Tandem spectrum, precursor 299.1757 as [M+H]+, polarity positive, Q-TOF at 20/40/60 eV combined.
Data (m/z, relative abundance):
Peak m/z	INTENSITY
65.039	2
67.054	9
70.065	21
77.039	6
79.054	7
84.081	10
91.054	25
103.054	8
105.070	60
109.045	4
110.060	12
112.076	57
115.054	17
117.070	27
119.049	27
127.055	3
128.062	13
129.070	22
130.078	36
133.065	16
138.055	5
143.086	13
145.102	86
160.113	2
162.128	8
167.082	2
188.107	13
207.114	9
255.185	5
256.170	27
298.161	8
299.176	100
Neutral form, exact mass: 298.1681. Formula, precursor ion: C18H23N2O2+. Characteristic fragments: 91.054 = benzyl/tropylium; 77.039 = phenyl. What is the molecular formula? C18H22N2O2. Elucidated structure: CC(Cc1ccc2ccccc2c1)NC(=O)CCNC(C)=O.
